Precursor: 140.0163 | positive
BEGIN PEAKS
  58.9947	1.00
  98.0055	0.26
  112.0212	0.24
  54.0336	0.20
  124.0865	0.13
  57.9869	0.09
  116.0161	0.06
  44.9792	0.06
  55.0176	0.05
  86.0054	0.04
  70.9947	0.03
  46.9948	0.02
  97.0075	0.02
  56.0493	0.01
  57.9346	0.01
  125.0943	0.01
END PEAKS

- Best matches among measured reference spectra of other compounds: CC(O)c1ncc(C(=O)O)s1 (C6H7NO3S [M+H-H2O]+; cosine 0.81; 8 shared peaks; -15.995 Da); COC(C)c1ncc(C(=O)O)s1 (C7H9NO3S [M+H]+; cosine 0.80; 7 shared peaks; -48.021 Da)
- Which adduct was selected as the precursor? [M+H-H2O]+
- Mass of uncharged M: 157.0197
- Which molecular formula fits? C6H7NO2S
- Which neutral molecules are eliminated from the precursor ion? CO (carbon monoxide) to 112.0212
- Tentative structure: O=C(O)CCc1nccs1
- Identity: 3-(2-Thiazolyl)propionic acid
- MS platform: Orbitrap ID-X
- Energy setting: NCE 60%
